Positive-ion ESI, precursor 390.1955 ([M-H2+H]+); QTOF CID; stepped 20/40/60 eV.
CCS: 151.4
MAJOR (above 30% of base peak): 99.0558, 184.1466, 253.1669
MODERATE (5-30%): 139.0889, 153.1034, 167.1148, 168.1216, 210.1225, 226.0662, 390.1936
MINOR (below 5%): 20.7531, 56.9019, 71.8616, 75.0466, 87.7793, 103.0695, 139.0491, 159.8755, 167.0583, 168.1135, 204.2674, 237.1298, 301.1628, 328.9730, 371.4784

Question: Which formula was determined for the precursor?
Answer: C19H28N5O2S+
Question: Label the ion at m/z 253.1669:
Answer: C12H21N4O2+
Question: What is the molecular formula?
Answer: C19H29N5O2S
Question: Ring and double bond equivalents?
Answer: 8
Question: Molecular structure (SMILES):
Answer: O=C(NCCN1CCc2sccc2C1)N1CCC(N2CCCNC2=O)CC1
Question: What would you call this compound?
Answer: 4-(2-oxo-1,3-diazinan-1-yl)-N-(2-{4H,5H,6H,7H-thieno[3,2-c]pyridin-5-yl}ethyl)piperidine-1-carboxamide
